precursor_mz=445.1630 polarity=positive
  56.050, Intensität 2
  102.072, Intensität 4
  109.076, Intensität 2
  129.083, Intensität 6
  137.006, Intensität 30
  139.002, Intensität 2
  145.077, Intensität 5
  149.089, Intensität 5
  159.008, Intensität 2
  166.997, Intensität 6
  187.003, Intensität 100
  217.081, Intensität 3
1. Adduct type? [M+H]+
2. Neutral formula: C21H22F2N6OS
3. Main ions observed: 187.003 C8H5F2OS+, 166.997 C8H4FOS+, 137.006 C7H5OS+
4. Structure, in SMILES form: Cc1ccc(-n2nnnc2CN2CCN(C(=O)c3ccccc3SC(F)F)CC2)cc1
5. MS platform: Orbitrap ID-X
6. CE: NCE 60
